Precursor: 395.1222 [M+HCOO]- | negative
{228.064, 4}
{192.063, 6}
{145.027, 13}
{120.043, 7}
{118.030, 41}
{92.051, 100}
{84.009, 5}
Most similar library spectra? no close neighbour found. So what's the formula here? C18H17F3N2O2. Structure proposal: O=C(Cc1cccnc1)N1CC(O)CC1c1cccc(C(F)(F)F)c1. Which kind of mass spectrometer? Bruker timsTOF Pro 2. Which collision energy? 60 eV. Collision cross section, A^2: 188.9.
